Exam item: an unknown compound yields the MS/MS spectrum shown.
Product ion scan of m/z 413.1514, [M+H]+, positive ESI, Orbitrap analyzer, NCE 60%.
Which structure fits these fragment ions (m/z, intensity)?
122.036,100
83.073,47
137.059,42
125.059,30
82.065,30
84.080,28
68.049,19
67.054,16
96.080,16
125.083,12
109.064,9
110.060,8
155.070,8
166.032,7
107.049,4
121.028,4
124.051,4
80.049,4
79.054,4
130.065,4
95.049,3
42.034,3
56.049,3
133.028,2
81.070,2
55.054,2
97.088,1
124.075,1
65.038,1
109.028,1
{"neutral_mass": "412.1457", "precursor_ion": "C22H25N2O4S+", "fragments": "137.059 C8H9O2+; 125.059 C7H9O2+; 122.036 C7H6O2+; 83.073 C5H9N+; 82.065 C5H8N+", "diagnostic_ions": "84.080 = tetrahydropyridinium (piperidine type)", "formula": "C22H24N2O4S", "rdbe": "12", "groups": "amide, methoxy, benzene ring, piperidine, thiazole", "smiles": "COc1ccccc1OCC(=O)N1CCC(Oc2nc3c(C)cccc3s2)CC1"}
